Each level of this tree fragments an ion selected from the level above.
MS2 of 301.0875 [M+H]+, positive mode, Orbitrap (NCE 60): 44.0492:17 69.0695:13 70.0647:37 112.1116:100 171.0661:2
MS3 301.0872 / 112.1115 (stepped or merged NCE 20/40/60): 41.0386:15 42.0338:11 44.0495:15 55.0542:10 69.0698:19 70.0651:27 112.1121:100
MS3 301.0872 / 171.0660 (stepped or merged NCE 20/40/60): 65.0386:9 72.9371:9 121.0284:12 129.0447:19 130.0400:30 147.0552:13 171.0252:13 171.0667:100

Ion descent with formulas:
C14H19Cl2N2O+, minus C7H5Cl2NO gives C7H14N+
Question: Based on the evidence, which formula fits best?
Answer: C14H18Cl2N2O
Question: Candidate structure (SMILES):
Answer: CC1CCN(CC(=O)Nc2cc(Cl)ccc2Cl)CC1
